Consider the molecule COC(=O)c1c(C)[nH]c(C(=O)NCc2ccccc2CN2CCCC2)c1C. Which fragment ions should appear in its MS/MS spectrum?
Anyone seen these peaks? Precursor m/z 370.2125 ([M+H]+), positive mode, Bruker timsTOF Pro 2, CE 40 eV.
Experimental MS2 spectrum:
m/z: 256.134 height: 5
m/z: 224.108 height: 6
m/z: 217.135 height: 14
m/z: 196.113 height: 12
m/z: 191.155 height: 9
m/z: 180.066 height: 100
m/z: 174.128 height: 48
m/z: 148.040 height: 5
m/z: 146.061 height: 17
m/z: 120.082 height: 41
m/z: 120.045 height: 3
m/z: 105.071 height: 26
m/z: 93.071 height: 3
